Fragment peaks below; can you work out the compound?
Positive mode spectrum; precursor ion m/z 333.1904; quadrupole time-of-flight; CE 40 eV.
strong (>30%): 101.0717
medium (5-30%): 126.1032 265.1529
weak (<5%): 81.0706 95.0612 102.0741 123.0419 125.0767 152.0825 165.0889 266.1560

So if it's [M+H]+, the molecule itself is 333.1904 - 1.0073 = 332.1831 Da.
28 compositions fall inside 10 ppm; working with C15H23F3N4O (+2.2 ppm; RDBE 5).
Fragment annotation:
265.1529 C12H20F3N2O+, loss of C3H4N2
126.1032 C6H12N3+, loss of C9H12F3NO
101.0717 C4H9N2O+, loss of C11H15F3N2
Each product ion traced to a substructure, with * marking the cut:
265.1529 *CCN(C)C(=O)NC1CCCCC1CC(F)(F)F
126.1032 *N(C)CCn1cccn1
101.0717 *CCN(C)C(=O)N*
Formula C15H23F3N4O - structure CN(CCn1cccn1)C(=O)NC1CCCCC1CC(F)(F)F.
Because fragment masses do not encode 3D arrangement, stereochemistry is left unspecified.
